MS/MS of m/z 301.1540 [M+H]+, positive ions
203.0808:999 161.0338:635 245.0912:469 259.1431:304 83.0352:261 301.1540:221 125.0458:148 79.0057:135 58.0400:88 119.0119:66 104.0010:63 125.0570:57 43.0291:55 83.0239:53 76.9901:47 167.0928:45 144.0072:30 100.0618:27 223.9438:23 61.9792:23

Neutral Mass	300.1465
Candidate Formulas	C12H21ClN6O (+0.6 ppm), C17H20N2O3 (-2.2 ppm), C9H22ClFN6O2 (-3.2 ppm), C17H23ClF2 (+3.6 ppm); 15 CHNOPSFCl formulas within 5 ppm
Formula	C12H21ClN6O
Precursor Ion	C12H22ClN6O+
Smiles	CCCCN(NC(C)=O)c1nc(Cl)nc(NC(C)C)n1
Instrument	Orbitrap ID-X, MSn scans merged into one pseudo-MS2
Collision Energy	NCE 20/30/40/60 merged
